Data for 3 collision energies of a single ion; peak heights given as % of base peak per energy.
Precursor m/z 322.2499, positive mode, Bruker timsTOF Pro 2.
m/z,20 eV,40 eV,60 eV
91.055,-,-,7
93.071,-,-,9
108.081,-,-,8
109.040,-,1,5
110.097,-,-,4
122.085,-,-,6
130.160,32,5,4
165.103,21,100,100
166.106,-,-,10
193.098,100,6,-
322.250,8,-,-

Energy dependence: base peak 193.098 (C10H13N2O2+) at low CE -> 165.103 (C9H13N2O+) at high CE.
Q: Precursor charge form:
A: [M+H]+
Q: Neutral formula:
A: C18H31N3O2
Q: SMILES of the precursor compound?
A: CC(C)CN(CC(C)C)C(=O)Cn1nc(C(C)(C)C)ccc1=O
